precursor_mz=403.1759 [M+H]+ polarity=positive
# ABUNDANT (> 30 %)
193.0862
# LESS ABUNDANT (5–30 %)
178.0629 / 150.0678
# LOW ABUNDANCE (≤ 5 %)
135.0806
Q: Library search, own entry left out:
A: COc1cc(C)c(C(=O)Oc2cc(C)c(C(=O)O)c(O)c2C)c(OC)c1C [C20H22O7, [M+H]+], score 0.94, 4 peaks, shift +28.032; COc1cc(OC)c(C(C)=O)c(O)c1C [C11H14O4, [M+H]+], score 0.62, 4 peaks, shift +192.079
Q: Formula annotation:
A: C22H26O7
Q: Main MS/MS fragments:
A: 193.0862 C11H13O3+, 178.0629 C10H10O3+, 150.0678 C9H10O2+
Q: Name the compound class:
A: Depsides and depsidones
Q: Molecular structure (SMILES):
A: COc1c(C)c(O)c(C)c(C)c1C(=O)Oc1c(C)c(C)c(C(=O)O)c(OC)c1C
Q: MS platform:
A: Orbitrap ID-X
Q: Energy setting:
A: stepped or merged NCE 15/20/60
